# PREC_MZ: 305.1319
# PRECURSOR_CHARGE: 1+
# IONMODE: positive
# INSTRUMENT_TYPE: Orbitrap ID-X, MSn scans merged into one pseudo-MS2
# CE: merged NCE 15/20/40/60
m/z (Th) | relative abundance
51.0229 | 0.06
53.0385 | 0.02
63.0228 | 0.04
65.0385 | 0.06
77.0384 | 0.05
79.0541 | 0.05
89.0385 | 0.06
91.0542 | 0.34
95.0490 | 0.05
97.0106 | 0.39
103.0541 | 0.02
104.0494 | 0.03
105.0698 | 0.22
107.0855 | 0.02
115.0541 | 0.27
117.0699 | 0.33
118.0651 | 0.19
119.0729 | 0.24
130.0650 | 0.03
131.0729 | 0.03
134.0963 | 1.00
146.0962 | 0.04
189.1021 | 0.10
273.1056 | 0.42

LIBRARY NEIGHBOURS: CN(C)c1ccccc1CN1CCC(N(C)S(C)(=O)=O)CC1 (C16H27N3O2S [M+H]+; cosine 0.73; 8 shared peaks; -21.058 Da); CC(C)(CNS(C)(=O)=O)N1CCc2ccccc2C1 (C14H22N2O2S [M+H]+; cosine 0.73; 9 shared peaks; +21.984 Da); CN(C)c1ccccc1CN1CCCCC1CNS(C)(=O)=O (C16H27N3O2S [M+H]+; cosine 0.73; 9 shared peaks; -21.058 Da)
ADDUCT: [M+H]+
FORMULA: C16H20N2O2S
FRAGMENTS: 273.1056 C15H17N2OS+, 134.0963 C9H12N+, 119.0729 C8H9N+, 117.0699 C9H9+, 115.0541 C9H7+, 105.0698 C8H9+, 97.0106 C5H5S+, 91.0542 C7H7+
SMILES: COC(CNC(=O)NCc1cccs1)c1ccccc1C
